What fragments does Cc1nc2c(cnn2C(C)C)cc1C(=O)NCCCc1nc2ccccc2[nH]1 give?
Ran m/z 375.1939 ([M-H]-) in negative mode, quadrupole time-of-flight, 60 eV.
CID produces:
# ProductMz,I,annotation
174.104,7,C10H12N3-
157.083,3,
157.077,21,C10H9N2-
133.065,2,
132.057,100,C7H6N3-
131.049,59,
130.053,11,C8H6N2-
90.035,3,
Collision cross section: 194.8
